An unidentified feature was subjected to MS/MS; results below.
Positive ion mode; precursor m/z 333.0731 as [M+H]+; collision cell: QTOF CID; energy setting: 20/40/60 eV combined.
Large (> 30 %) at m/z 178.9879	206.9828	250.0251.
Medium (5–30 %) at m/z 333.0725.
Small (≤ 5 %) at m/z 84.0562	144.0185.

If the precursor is [M+H]+, then M = 333.0731 - 1.0073 = 332.0658 Da.
93 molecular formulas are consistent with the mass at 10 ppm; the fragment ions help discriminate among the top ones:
C8H9F5N6O3 +0.6 ppm, 100%
C12H13FN2O8 +0.7 ppm, 100%
C13H12ClF3N4O +2.0 ppm, 100%
C10H9N10O2P +3.2 ppm, 100%
Equally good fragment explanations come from C13H12ClF3N4O and C8H9F5N6O3. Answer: C13H12ClF3N4O, with +2.0 ppm error and RDBE 8.
Going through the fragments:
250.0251 C10H8ClF3NO+, loss of C3H5N3
206.9828 C8H3ClF3O+, loss of C5H10N4
178.9879 C7H3ClF3+, loss of C6H10N4O
84.0562 C3H6N3+, loss of C10H7ClF3NO
Fragment-to-structure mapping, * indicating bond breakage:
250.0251 *CCNC(=O)c1cc(Cl)cc(C(F)(F)F)c1
206.9828 *C(=O)c1cc(Cl)cc(C(F)(F)F)c1
178.9879 *c1cc(Cl)cc(C(F)(F)F)c1
84.0562 *n1cnnc1C
The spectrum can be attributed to 3-chloro-N-[2-(3-methyl-4H-1,2,4-triazol-4-yl)ethyl]-5-(trifluoromethyl)benzamide, C13H12ClF3N4O, Cc1nncn1CCNC(=O)c1cc(Cl)cc(C(F)(F)F)c1.
